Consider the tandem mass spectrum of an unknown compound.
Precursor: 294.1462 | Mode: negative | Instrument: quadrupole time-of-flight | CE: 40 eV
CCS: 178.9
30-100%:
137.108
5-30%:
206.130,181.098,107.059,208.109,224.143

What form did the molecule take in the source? [M-H]-. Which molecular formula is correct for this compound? C14H21N3O4. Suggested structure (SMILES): C(C)Cn1nc(C)c(C(=O)N2CCOC(C(=O)O)C2)c1C. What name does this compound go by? 4-(3,5-dimethyl-1-propyl-1H-pyrazole-4-carbonyl)morpholine-2-carboxylic acid.
